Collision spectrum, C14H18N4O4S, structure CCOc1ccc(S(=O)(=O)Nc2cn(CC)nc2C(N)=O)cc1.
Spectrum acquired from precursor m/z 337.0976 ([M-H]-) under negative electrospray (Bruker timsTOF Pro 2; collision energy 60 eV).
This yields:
92.0256 49 C4H2N3-
93.0345 4 C6H5O-
108.0207 43 C4H2N3O-
118.0294 100
120.0452 29
121.0652 14 C8H9O-
133.0524 28 C6H5N4-
148.0764 87
155.9882 5
185.0271 12 C8H9O3S-
CCS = 196.1
